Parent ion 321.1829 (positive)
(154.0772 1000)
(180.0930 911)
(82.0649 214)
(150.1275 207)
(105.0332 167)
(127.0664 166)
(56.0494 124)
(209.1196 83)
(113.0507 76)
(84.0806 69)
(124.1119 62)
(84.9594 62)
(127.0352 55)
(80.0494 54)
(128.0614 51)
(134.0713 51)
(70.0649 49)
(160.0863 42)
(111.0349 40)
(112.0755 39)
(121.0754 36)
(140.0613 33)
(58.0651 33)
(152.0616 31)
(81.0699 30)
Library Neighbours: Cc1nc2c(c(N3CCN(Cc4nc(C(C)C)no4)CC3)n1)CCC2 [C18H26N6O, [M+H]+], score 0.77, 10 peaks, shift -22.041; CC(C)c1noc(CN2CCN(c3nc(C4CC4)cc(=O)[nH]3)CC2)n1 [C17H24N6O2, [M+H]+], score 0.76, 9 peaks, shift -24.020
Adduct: [M+H]+
Formula: C15H21FN6O
Smiles: Cc1ncnc(N2CCN(Cc3nc(C(C)C)no3)CC2)c1F
Instrument: Orbitrap ID-X
Collision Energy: 60% (normalized)
